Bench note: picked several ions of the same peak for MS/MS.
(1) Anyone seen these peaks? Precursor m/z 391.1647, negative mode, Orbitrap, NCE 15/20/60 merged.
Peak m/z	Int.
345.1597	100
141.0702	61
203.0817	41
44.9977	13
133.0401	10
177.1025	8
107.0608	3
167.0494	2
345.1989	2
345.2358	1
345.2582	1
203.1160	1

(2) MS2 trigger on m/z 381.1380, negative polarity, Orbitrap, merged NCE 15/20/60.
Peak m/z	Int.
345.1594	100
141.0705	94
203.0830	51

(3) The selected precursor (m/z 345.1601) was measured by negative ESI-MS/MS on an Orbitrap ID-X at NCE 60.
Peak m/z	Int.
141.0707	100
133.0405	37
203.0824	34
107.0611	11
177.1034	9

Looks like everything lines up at 346.1665 from 391.1647 as [M+HCOO]-, 346.1686 from 381.1380 as [M+Cl]-, 346.1674 from 345.1601 as [M-H]- neutral.
Q: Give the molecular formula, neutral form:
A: C22H22N2O2
Q: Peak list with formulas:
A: from the [M-H]- precursor, 203.0824 C11H11N2O2-; 177.1034 C10H13N2O-; 141.0707 C11H9-; 133.0405 C7H5N2O-; 107.0611 C6H7N2-
Q: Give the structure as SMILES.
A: c1cc(CC(=O)Nc2cccc(NC(=O)C(C)C)c2)c2ccccc2c1
